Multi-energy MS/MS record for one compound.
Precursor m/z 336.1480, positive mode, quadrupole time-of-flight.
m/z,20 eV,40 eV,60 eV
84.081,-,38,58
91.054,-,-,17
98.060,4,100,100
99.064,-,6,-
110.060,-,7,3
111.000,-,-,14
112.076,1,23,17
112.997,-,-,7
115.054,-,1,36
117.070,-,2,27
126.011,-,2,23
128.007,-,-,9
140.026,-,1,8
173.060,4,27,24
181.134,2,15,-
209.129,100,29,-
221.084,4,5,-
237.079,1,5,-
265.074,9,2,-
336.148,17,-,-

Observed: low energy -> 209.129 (C11H17N2O2+) base peak; high energy -> 98.060 (C5H8NO+) base peak.
adduct	[M+H]+
fragments	209.129 C11H17N2O2+, 181.134 C10H17N2O+, 126.011 C6H5ClN+, 112.076 C6H10NO+, 111.000 C6H4Cl+, 98.060 C5H8NO+, 84.081 C5H10N+
formula	C17H22ClN3O2
smiles	O=C(Nc1cccc(Cl)c1)C1CCCN(C(=O)N2CCCC2)C1
name	N-(3-chlorophenyl)-1-(pyrrolidine-1-carbonyl)piperidine-3-carboxamide
